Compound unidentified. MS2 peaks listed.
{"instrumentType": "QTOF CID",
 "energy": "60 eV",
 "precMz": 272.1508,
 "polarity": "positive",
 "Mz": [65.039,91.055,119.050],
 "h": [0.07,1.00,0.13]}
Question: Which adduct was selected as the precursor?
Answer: [M+H]+
Question: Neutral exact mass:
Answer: 271.1433
Question: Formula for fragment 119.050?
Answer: C8H7O+
Question: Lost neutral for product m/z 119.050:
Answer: C6H11N5
Question: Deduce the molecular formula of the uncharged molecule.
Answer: C14H17N5O
Question: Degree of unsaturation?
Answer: 9
Question: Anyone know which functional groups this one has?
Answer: amide, benzene ring
Question: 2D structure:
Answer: Cc1ccc(C(=O)NC(C)c2nnnn2C2CC2)cc1
